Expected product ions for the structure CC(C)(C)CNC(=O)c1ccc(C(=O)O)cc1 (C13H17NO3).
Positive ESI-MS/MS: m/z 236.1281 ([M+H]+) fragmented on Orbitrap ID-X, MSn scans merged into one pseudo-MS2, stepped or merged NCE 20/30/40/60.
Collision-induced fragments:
236.1279   1000 <C13H18NO3+>
166.0499   850 <C8H8NO3+>
65.0385   473
149.0232   435 <C8H5O3+>
79.0541   257 <C6H7+>
44.0131   220 <CH2NO+>
123.0440   173 <C7H7O2+>
95.0491   159 <C6H7O+>
105.0334   102 <C7H5O+>
71.0854   93 <C5H11+>
43.0542   93 <C3H7+>
41.0385   76 <C3H5+>
139.0389   63
77.0385   54 <C6H5+>
121.0283   48 <C7H5O2+>
75.0228   39 <C6H3+>
